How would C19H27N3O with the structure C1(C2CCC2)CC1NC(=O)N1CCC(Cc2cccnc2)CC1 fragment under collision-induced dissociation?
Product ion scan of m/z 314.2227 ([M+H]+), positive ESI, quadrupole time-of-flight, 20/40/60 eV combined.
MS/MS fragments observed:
mz,intensity,formula
203.1195,999,C12H15N2O+
92.0502,183,C6H6N+
146.0975,84,C10H12N+
132.0818,68,C9H10N+
118.0658,63,C8H8N+
160.1130,60,C11H14N+
314.2234,58,C19H28N3O+
130.0662,51,C9H8N+
106.0660,43,C7H8N+
117.0585,42,C8H7N+
131.0736,35,C9H9N+
144.0819,27,C10H10N+
220.1451,24,C12H18N3O+
145.0891,22,C10H11N+
